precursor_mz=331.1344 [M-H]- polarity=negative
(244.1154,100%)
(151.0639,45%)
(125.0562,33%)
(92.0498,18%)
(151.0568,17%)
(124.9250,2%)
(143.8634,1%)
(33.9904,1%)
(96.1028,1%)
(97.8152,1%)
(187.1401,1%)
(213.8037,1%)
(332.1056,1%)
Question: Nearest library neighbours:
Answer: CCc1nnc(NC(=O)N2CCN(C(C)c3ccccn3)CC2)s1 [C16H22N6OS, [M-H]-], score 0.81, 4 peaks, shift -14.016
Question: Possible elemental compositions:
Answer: C15H20N6OS (-0.8 ppm), C9H19F3N6O4 (-0.9 ppm), C12H26FO7P (+5.0 ppm), C9H25ClN6O3S (+5.8 ppm), C17H18F2N4O (-9.6 ppm); 58 CHNOPSFCl formulas within 10 ppm
Question: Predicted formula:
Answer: C15H20N6OS
Question: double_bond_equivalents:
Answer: 9
Question: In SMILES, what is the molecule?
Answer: C(c1ccccn1)N1CCN(C(=O)Nc2nnc(CC)s2)CC1
Question: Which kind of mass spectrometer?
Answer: Bruker timsTOF Pro 2
Question: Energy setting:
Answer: 60 eV
Question: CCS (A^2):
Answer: 267.6
